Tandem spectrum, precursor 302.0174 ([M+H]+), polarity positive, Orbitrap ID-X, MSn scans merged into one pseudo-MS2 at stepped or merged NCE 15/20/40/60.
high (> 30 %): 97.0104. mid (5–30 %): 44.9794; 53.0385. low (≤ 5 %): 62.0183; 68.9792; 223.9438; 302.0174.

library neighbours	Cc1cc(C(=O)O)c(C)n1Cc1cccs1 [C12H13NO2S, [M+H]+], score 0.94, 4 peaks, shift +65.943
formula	C13H13Cl2NOS
rdbe	7
smiles	COc1c(Cl)cc(Cl)cc1CNCc1cccs1
